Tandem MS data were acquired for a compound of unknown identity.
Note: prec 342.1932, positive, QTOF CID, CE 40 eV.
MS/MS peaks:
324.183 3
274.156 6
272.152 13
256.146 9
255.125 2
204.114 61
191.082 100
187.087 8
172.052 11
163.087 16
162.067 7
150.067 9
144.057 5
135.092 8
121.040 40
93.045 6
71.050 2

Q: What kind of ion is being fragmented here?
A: [M+H]+
Q: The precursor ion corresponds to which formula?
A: C18H24N5O2+
Q: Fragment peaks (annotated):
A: 204.114 C11H14N3O+; 191.082 C10H11N2O2+; 121.040 C6H5N2O+
Q: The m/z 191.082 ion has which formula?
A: C10H11N2O2+
Q: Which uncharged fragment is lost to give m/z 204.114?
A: C7H10N2O
Q: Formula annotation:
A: C18H23N5O2
Q: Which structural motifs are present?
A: amide, pyridine, piperidine, pyrazole
Q: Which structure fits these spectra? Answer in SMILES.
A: CC(C)C(=O)Nc1cc(C(=O)N2CCC(n3cccn3)CC2)ccn1
